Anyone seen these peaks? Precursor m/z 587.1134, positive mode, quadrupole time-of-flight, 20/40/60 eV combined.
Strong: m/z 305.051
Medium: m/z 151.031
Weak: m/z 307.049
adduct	[2M+Na]+
formula	C11H14N4OS2
fragments	151.031 C5H8N2NaS+
rdbe	7
smiles	n1c(CNC(=O)NCc2csc(C)n2)csc1C
